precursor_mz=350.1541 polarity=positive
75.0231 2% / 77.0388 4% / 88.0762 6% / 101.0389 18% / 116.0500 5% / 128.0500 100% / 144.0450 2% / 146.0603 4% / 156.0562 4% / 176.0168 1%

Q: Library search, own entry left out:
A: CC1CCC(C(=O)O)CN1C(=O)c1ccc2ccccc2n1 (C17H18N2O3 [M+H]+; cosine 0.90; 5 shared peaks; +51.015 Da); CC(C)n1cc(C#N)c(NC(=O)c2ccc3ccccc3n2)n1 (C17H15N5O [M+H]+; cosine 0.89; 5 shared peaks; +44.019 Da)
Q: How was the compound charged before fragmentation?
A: [M+H]+
Q: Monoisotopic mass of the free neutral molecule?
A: 349.1460
Q: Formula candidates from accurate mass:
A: C12H18F3N7O2 (-1.7 ppm), C17H23N3O3S (+2.3 ppm), C11H24N7O2PS (+5.3 ppm), C19H21F2NO3 (-6.1 ppm), C14H24F5NOS (-8.7 ppm); 60 CHNOPSFCl formulas within 10 ppm
Q: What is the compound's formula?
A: C17H23N3O3S
Q: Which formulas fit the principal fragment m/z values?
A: 128.0500 C9H6N+; 88.0762 C4H10NO+; 77.0388 C6H5+
Q: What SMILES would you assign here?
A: CC(C)(CNS(=O)(=O)c1cccc2cnccc12)N1CCOCC1
Q: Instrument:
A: Bruker timsTOF Pro 2
Q: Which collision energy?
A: 60 eV
Q: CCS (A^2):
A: 180.2
